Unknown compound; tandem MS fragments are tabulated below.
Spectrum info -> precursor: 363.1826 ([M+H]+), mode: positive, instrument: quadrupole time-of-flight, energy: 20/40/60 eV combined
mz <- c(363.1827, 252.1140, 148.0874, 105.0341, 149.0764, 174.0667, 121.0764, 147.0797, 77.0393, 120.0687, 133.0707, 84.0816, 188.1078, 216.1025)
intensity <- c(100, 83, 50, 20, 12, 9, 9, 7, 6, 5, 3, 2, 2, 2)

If [M+H]+ is correct, the neutral compound is 363.1826 - 1.0073 = 362.1753 Da.
Taking C21H22N4O2 from the 63 candidates at 10 ppm (+2.9 ppm error, RDBE 13).
Breaking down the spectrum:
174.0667 C9H8N3O+, loss of C12H15NO
148.0874 C8H10N3+, loss of C13H13NO2
147.0797 C10H11O+, loss of C11H12N4O
121.0764 C7H9N2+, loss of C14H14N2O2
120.0687 C7H8N2+, loss of C14H15N2O2
105.0341 C7H5O+, loss of C14H18N4O; benzoyl
77.0393 C6H5+, loss of C15H18N4O2; phenyl
Identification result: 1-benzoyl-N-{2-methylimidazo[1,2-a]pyridin-6-yl}piperidine-2-carboxamide (C21H22N4O2) with SMILES Cc1cn2cc(NC(=O)C3CCCCN3C(=O)c3ccccc3)ccc2n1.
